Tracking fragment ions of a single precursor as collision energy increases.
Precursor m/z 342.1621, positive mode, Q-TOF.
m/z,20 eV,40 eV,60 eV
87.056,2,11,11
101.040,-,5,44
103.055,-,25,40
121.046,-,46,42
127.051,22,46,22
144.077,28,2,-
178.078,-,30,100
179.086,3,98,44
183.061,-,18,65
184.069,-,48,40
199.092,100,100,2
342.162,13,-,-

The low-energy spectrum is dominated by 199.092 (C14H12F+), the high-energy spectrum by 178.078 (C9H9FN3+).
Name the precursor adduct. [M+H]+
MS2 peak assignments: 199.092 C14H12F+; 179.086 C14H11+; 178.078 C9H9FN3+; 144.077 C5H10N3O2+; 127.051 C5H7N2O2+; 121.046 C8H6F+; 87.056 C3H7N2O+
Formula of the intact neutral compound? C19H20FN3O2
Molecule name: 1-(2-{[1-(2-fluorophenyl)-2-phenylethyl]amino}acetyl)imidazolidin-2-one
Can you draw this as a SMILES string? O=C(CNC(Cc1ccccc1)c1ccccc1F)N1CCNC1=O
